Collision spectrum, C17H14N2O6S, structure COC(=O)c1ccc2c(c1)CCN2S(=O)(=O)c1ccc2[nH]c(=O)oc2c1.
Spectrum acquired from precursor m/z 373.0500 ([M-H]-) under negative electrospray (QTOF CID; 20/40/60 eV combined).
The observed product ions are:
| peak_mz | I |
| :-: | :-: |
| 133.017 | 1.00 |
| 373.050 | 0.66 |
| 196.979 | 0.28 |
| 149.012 | 0.24 |
| 90.011 | 0.03 |
CCS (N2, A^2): 186.7
